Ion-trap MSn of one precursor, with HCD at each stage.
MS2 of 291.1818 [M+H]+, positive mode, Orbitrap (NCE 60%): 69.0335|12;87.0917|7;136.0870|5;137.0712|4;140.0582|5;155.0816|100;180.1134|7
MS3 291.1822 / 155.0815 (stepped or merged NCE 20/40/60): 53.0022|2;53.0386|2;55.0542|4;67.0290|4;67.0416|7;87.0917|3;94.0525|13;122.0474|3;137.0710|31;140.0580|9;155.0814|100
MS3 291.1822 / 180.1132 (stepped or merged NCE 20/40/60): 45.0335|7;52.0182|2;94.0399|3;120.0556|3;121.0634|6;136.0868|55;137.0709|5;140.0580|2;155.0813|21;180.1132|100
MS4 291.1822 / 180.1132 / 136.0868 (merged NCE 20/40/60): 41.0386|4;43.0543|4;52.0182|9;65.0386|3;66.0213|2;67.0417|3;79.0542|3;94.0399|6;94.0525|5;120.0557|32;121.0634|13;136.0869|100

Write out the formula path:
C15H23N4O2+, minus C8H12N2 gives C7H11N2O2+
C15H23N4O2+, minus C6H9NO gives C9H14N3O+, minus C2H4O gives C7H10N3+
Top-ranked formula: C15H22N4O2
Output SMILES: CC(C)c1cc(C(=O)N2CCN(C(=O)C3CC3)CC2)n[nH]1
